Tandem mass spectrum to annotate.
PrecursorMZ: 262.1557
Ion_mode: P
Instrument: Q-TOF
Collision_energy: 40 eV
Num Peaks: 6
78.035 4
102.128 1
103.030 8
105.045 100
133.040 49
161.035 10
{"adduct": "[M+H]+", "formula": "C14H19N3O2", "smiles": "CC(C)N(C(=O)Cn1cc(C#N)ccc1=O)C(C)C"}
